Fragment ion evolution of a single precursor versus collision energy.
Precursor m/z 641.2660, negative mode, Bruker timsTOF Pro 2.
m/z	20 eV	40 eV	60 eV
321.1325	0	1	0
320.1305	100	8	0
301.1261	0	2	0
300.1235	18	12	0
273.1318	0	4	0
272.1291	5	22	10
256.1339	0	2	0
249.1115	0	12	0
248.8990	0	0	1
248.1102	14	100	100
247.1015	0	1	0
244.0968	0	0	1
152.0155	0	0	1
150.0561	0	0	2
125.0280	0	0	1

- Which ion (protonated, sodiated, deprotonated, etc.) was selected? [2M-H]-
- Fragment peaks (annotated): 320.1305 C17H19FNO4-; 300.1235 C17H18NO4-; 272.1291 C16H18NO3-
- Elemental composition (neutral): C17H20FNO4
- Write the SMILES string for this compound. CC(Oc1ccc(NC(=O)CC2=CCCCC2)cc1F)C(=O)O
